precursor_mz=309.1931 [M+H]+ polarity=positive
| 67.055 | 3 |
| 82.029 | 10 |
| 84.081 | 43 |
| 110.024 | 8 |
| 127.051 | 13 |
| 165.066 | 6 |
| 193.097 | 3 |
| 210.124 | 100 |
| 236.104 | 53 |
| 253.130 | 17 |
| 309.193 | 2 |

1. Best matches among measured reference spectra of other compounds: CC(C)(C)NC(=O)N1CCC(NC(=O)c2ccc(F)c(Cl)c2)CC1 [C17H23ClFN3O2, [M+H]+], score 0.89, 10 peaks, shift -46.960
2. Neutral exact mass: 308.1848
3. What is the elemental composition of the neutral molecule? C15H24N4O3
4. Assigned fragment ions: 253.130 C11H17N4O3+; 236.104 C11H14N3O3+; 210.124 C10H16N3O2+; 127.051 C5H7N2O2+; 84.081 C5H10N+
5. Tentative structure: Cc1cc(C(=O)NC2CCN(C(=O)NC(C)(C)C)CC2)on1
6. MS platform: Bruker timsTOF Pro 2
7. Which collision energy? 20/40/60 eV combined
8. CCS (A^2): 175.9
